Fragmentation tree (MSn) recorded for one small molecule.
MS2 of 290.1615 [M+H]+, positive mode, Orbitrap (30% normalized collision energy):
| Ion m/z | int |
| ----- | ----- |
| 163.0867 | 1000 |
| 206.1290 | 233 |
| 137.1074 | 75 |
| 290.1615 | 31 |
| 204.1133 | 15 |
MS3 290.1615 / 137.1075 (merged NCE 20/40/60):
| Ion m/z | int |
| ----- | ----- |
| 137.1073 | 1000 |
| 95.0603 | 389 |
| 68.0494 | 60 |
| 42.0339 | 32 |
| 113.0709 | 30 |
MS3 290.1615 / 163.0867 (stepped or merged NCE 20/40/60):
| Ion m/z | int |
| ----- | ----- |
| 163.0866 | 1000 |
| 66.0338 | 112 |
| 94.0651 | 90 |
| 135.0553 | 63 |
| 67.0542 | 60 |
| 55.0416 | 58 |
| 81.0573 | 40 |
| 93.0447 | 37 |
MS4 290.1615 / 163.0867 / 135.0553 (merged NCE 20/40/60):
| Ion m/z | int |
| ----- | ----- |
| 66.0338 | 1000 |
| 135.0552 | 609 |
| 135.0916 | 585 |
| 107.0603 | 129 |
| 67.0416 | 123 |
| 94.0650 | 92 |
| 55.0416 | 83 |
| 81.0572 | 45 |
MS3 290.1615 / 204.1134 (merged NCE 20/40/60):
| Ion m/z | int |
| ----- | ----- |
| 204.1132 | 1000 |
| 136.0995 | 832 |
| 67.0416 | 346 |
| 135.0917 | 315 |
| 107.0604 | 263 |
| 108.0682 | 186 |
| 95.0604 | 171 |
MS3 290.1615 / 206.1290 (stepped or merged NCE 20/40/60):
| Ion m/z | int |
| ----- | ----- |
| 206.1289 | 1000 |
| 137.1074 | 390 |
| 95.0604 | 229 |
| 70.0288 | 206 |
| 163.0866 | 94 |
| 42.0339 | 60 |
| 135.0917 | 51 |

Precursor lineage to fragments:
C14H20N5O2+, minus C6H7N3O2 gives C8H13N2+
C14H20N5O2+, minus C5H9N3O gives C9H11N2O+, minus C2H4 gives C7H7N2O+
C14H20N5O2+, minus C3H6N2O gives C11H14N3O+
C14H20N5O2+, minus C3H4N2O gives C11H16N3O+
{"formula": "C14H19N5O2", "smiles": "Cc1noc(C(C)NC(=O)c2c3c(nn2C)CCCC3)n1"}
